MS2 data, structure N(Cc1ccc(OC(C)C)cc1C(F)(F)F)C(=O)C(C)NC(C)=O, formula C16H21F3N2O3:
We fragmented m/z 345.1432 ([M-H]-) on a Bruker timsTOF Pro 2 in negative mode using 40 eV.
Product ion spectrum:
# > 30 %
149.028, 157.017, 160.014 [C7H3F3O-], 177.023, 203.069 [C10H10F3O-]
# 5–30 %
168.027 [C8H4F2NO-], 186.017, 303.134 [C14H18F3N2O2-]
